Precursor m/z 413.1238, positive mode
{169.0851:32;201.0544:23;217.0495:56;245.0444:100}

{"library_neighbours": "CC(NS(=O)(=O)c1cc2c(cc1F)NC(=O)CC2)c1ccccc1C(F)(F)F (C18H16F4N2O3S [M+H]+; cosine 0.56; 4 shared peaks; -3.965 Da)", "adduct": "[M+H]+", "formula": "C22H20O8", "fragments": "245.0444 C13H9O5+, 217.0495 C12H9O4+, 169.0851 C9H13O3+", "class": "Lignans, neolignans and related compounds / Lignan lactones", "np_class": "Shikimates and Phenylpropanoids / Lignans", "smiles": "COc1cc(C2c3cc4c(cc3C(=O)C3COC(=O)C32)OCO4)cc(OC)c1OC", "name": "Podophyllotoxone", "instrument": "Orbitrap ID-X", "collision_energy": "NCE 20%"}
